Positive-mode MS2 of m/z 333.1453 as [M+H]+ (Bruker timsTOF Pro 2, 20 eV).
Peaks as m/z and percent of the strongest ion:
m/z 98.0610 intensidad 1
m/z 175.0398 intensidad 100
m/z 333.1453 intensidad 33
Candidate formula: C17H20N2O5. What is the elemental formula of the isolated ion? C17H21N2O5+. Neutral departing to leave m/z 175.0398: C7H14N2O2. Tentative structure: CC(=O)NCC1CN(Cc2ccc3oc(C(=O)O)cc3c2)CCO1. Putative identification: 5-{[2-(acetamidomethyl)morpholin-4-yl]methyl}-1-benzofuran-2-carboxylic acid.
